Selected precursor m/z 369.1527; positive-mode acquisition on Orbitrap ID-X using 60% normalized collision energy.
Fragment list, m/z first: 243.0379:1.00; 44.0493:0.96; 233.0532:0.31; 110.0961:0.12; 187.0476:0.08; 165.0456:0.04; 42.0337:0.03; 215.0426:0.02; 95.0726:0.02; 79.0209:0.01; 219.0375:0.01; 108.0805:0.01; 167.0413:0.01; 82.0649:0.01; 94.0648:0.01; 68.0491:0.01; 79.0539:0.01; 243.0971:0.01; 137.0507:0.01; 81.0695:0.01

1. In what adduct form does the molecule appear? [M+H]+
2. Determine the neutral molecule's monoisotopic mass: 368.1460
3. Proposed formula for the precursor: C17H20F3N4O2+
4. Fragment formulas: 243.0379 C10H6F3N2O2+, 187.0476 C8H6F3N2+, 110.0961 C7H12N+, 44.0493 C2H6N+
5. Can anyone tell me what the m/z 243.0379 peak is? C10H6F3N2O2+
6. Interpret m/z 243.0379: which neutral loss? C7H14N2
7. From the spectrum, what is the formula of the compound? C17H19F3N4O2
8. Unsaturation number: 9
9. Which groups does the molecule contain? amide; tertiary amine; benzene ring; imidazole; trifluoromethyl
10. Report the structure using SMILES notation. CN1CC=C(CNC(=O)c2ccc3c(c2)[nH]c(=O)n3CC(F)(F)F)CC1
